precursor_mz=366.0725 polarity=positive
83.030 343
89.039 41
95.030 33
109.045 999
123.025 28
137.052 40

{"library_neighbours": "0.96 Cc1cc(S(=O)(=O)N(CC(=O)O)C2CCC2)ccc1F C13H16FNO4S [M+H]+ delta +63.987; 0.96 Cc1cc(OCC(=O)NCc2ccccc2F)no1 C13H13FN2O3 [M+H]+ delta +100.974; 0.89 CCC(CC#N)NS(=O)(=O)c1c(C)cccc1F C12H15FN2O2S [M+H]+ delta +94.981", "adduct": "[M+H]+", "neutral_mass": "365.0646", "formula": "C16H13F2N3O3S", "precursor_ion": "C16H14F2N3O3S+", "smiles": "Cc1ccc(F)c(S(=O)(=O)NCc2noc(-c3cccc(F)c3)n2)c1", "instrument": "Bruker timsTOF Pro 2", "collision_energy": "60 eV", "ccs": "179.7"}
